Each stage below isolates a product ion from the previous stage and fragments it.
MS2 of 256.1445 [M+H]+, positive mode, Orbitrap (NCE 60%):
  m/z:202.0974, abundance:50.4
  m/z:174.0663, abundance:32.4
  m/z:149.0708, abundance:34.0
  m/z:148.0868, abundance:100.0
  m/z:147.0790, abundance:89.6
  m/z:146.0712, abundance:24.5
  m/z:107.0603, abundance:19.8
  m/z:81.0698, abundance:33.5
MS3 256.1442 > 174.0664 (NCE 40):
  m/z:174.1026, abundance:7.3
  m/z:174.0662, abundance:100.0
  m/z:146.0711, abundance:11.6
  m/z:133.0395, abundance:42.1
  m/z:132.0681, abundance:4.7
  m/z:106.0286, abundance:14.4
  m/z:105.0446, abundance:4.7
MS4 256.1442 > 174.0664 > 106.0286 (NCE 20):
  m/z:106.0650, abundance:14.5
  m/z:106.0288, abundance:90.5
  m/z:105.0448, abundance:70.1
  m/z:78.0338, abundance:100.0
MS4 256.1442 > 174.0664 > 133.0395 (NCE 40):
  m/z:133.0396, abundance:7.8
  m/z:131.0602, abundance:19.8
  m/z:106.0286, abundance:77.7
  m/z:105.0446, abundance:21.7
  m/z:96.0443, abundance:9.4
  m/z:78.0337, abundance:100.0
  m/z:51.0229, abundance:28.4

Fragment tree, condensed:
C15H18N3O+ -(C6H10)-> C9H8N3O+ -(C2H3N)-> C7H5N2O+
Question: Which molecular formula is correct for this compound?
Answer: C15H17N3O
Question: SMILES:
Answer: Cc1nc2ccc(NC(=O)C3CC4CC4C3)cc2[nH]1
